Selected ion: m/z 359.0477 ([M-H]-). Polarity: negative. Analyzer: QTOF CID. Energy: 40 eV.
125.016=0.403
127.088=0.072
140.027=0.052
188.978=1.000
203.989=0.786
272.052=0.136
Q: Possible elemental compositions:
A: C14H17ClN2O5S (+0.9 ppm), C16H8N8OS (+2.2 ppm), C21H10F2N2S (+4.7 ppm), C11H18Cl2F4O4 (+8.7 ppm); 155 CHNOPSFCl formulas within 10 ppm
Q: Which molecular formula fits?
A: C14H17ClN2O5S
Q: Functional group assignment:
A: carboxylic acid; amide; sulfonamide; benzene ring; piperidine; aryl chloride
Q: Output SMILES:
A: Cc1c(C(=O)O)cc(Cl)cc1S(=O)(=O)N1CCC(C(N)=O)CC1
